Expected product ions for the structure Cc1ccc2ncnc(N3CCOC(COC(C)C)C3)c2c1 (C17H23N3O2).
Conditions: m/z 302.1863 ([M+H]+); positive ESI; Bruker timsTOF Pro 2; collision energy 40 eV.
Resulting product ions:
# <5%
91.0552	118.0658	142.0657	143.0618 [C9H7N2+]	144.0671 [C9H8N2+]	158.0842	171.0790	171.0923 [C11H11N2+]	184.0874 [C11H10N3+]	200.1187 [C12H14N3+]
# 5-30%
172.0874 [C10H10N3+]	198.1030 [C12H12N3+]	228.1138 [C13H14N3O+]	242.1294 [C14H16N3O+]
# >30%
145.0765 [C9H9N2+]	159.0921	186.1031 [C11H12N3+]	260.1399 [C14H18N3O2+]	302.1870 [C17H24N3O2+]
